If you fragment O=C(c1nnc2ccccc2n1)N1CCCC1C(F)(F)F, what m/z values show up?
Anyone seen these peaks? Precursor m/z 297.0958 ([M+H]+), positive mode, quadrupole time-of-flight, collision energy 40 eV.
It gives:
75.023 / 8, 76.018 / 3 (C5H2N+), 102.034 / 100, 123.042 / 2 (C5H6F3+), 130.040 / 45 (C7H4N3+), 132.056 / 3 (C7H6N3+), 158.036 / 5 (C8H4N3O+), 166.048 / 4 (C6H7F3NO+)
Ion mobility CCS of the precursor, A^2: 157.1
